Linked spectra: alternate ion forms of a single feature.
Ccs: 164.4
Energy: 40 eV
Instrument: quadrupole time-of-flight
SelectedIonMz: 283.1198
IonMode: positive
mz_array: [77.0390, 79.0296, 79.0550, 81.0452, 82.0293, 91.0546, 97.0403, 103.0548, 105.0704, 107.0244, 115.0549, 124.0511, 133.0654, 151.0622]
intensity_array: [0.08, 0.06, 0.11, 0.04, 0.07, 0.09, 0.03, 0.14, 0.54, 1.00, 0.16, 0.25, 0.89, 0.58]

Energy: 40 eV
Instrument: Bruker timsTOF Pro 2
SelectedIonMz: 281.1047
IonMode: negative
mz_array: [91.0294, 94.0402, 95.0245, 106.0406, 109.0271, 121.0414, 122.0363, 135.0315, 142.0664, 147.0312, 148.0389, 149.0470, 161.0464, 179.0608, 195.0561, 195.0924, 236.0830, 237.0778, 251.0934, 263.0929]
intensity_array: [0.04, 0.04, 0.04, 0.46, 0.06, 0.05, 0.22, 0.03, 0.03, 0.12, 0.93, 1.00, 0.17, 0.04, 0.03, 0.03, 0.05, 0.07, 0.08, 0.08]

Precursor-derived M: 282.1125 from 283.1198 as [M+H]+, 282.1120 from 281.1047 as [M-H]-.
formula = C15H14N4O2
fragments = from the [M-H]- precursor, 161.0464 C7H5N4O-; 149.0470 C6H5N4O-; 147.0312 C6H3N4O-; 122.0363 C5H4N3O-; 106.0406 C5H4N3-
smiles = Cc1noc2ncnc(NC3c4ccccc4CC3O)c12
